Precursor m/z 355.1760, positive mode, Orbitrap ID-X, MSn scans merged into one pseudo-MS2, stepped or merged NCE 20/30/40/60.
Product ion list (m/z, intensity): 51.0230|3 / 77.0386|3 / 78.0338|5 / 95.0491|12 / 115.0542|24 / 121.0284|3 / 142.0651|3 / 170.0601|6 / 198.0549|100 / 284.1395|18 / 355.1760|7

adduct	[M+H]+
formula	C19H22N4O3
smiles	O=C(c1cnccc1Oc1ccccc1)N1CCN(C(=O)NCC)CC1
